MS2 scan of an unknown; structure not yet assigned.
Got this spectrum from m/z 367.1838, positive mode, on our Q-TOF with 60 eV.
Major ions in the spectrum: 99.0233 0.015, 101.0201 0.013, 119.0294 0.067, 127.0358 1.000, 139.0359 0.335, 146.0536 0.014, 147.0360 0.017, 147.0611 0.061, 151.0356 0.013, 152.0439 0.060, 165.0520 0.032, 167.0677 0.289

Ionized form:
[M+H]+
MolecularFormula:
C19H24F2N2O3
Predicted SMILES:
CN(CC(=O)O)C1CCN(C(=O)C2(c3ccc(F)cc3F)CCC2)CC1
Structure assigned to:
2-({1-[1-(2,4-difluorophenyl)cyclobutanecarbonyl]piperidin-4-yl}(methyl)amino)acetic acid
